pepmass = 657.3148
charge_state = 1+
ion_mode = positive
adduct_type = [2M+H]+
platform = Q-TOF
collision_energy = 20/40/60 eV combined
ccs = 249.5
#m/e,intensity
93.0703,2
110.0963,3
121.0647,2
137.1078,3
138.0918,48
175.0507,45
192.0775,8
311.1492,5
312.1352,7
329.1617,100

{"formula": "C17H20N4O3", "fragments": "329.1617 C17H21N4O3+, 175.0507 C9H7N2O2+, 138.0918 C8H12NO+", "smiles": "COc1cccc2c(C(=O)NC3CCC(=O)NC3C3CC3)n[nH]c12"}
